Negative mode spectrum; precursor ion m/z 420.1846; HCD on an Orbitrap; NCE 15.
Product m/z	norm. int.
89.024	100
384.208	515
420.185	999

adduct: [M+Cl]-
neutral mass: 385.2166
candidate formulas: C15H36N3O4PS (-3.2 ppm), C12H32ClN9OS (+3.4 ppm), C22H28FN3O2 (-3.5 ppm), C14H30ClF2N7O (-4.3 ppm), C16H35NO7S (+4.6 ppm); 26 CHNOPSFCl formulas within 5 ppm
formula: C22H28FN3O2
neutral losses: ClH (hydrogen chloride) to 384.208
groups: amide, lactam, benzene ring, indole, aryl fluoride
smiles: O=C(NC1CCCCCC1)C1CC(=O)N(CCc2c[nH]c3ccc(F)cc23)C1
